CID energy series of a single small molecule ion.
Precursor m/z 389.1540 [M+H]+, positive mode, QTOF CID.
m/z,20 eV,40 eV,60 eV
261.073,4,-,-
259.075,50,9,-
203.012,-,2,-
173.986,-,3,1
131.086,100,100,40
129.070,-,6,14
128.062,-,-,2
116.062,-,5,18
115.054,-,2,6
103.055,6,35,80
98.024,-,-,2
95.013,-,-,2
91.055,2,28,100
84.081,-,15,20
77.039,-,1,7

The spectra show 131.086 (C10H11+) as the strongest signal at low energy, with 91.055 (C7H7+) taking its place at high energy.
- Major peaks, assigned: 131.086 C10H11+, 129.070 C10H9+, 116.062 C9H8+, 103.055 C8H7+, 91.055 C7H7+, 84.081 C5H10N+
- Determine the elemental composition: C20H24N2O4S
- Output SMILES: O=C(NC1(c2ccccc2)CCC1)c1ccc(S(=O)(=O)N2CCCCC2)o1
